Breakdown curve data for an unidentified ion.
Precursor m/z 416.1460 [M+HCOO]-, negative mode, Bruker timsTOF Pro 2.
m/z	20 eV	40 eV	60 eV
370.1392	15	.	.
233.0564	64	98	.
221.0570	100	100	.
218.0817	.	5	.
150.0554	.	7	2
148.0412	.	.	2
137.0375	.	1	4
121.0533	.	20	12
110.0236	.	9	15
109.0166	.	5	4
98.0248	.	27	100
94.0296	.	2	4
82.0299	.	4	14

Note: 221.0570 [C10H9N2O4-] is the top peak at low CE, replaced by 98.0248 [C4H4NO2-] once the energy is high.
Question: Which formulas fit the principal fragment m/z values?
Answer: 370.1392 C19H20N3O5-; 233.0564 C11H9N2O4-; 221.0570 C10H9N2O4-; 121.0533 C7H7NO-; 110.0236 C5H4NO2-; 98.0248 C4H4NO2-; 82.0299 C4H4NO-
Question: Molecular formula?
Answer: C19H21N3O5
Question: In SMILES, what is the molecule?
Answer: COc1ccc(C)cc1N1CC(C(=O)NCc2ccc(C(N)=O)o2)CC1=O
